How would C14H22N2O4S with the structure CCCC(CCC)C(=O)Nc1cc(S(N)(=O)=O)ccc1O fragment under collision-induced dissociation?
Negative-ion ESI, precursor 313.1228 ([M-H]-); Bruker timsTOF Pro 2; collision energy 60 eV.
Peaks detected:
mz,intensity
77.966,48
78.974,10
79.981,4
107.038,74
108.045,100
122.025,6
123.032,25
187.018,6
Ion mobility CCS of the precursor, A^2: 181.1
